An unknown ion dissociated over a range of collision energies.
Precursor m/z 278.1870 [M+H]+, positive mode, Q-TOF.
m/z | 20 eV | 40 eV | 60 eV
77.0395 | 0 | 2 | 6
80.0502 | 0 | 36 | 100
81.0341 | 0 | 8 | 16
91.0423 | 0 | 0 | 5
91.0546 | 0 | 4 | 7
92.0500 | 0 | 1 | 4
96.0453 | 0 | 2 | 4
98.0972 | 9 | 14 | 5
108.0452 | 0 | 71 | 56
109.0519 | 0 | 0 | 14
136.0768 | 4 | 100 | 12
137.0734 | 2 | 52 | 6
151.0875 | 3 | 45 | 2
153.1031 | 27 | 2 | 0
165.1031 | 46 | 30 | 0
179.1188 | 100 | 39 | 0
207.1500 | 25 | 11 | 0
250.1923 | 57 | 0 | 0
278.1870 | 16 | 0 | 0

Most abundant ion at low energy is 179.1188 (C10H15N2O+); at high energy it is 80.0502 (C5H6N+).
1. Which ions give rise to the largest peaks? 250.1923 C14H24N3O+, 207.1500 C12H19N2O+, 179.1188 C10H15N2O+, 165.1031 C9H13N2O+, 153.1031 C8H13N2O+, 151.0875 C8H11N2O+, 137.0734 C7H9N2O+, 136.0768 C8H10NO+
2. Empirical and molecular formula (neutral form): C15H23N3O2
3. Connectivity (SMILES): CCOc1cccc(CN2CCCNC(=O)C2CC)n1
